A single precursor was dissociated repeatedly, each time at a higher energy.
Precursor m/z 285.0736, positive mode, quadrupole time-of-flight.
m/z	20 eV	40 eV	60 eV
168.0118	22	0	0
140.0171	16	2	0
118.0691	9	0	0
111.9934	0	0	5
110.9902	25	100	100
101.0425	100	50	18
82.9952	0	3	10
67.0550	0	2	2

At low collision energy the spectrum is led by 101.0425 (C5H9S+); at high energy, 110.9902 (C5H3OS+) takes over.
1. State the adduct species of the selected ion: [M+H]+
2. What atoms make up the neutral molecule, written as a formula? C12H16N2O2S2
3. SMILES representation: O=C(CNC(=O)c1cccs1)NCC1CCCS1
